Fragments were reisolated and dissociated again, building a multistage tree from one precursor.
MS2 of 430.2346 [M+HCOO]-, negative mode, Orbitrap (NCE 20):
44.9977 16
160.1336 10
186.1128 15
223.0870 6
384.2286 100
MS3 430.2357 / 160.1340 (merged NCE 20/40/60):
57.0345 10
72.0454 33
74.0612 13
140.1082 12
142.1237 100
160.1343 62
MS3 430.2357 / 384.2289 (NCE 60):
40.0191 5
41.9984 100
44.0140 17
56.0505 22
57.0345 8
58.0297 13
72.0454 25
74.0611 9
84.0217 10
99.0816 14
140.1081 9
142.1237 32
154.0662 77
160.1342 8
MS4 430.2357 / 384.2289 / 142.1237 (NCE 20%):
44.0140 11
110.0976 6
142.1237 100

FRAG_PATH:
C23H32N3O5-, minus C15H14N2O3 gives C8H18NO2-
C23H32N3O5-, minus CH2O2 gives C22H30N3O3-, minus C14H14N2O2 gives C8H16NO-
Q: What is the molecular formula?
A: C22H31N3O3
Q: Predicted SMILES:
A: CC(NC(=O)NC(CO)CC(O)C(C)(C)C)c1ccc(-c2ccncc2)cc1
